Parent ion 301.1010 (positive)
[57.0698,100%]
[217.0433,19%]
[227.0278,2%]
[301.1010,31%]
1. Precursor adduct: [M+H]+
2. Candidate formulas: C14H10F2N6 (+0.7 ppm), C11H19F3N2S2 (-1.5 ppm), C16H16N2O2S (+1.6 ppm), C13H14F6O (-3.9 ppm), C14H21O3PS (-3.9 ppm); 23 CHNOPSFCl formulas within 5 ppm
3. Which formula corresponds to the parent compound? C16H16N2O2S
4. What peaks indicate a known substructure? 57.0698 = butyl cation
5. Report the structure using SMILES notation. c1sc(NC(=O)C(C)(C)C)nc1-c1cc2ccccc2o1
6. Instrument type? Orbitrap ID-X
7. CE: NCE 30
